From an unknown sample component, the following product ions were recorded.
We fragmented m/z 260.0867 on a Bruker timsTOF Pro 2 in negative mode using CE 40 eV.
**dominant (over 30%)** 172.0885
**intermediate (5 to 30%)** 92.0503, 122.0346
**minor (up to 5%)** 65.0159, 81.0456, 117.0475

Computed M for [M-H]-: 260.0867 + 1.0073 = 261.0940
Accurate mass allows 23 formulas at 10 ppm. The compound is C13H15N3OS (+1.5 ppm, 8 rings plus double bonds).
Can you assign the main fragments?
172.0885 C10H10N3-, loss of C3H4OS
122.0346 C5H4N3O-, loss of C8H10S
Fragment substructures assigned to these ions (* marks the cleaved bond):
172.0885 *Nc1cc(C)nn1-c1ccccc1
122.0346 *C(=O)Nc1cc(C)nn1*
Taken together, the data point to CSCC(=O)Nc1cc(C)nn1-c1ccccc1 (C13H15N3OS).
